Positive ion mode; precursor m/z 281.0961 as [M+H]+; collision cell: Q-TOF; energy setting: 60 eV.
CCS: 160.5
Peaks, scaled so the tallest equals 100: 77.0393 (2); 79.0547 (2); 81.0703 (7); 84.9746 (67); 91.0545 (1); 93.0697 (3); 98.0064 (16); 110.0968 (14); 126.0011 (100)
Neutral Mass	280.0882
Precursor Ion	C13H17N2O3S+
Fragments	126.0011 C5H4NOS+, 110.0968 C7H12N+, 98.0064 C4H4NS+, 81.0703 C6H9+
Formula	C13H16N2O3S
Groups	carboxylic acid; amide; pyrrolidine
Smiles	Cc1nscc1C(=O)N1CC2CCCC2C1C(=O)O
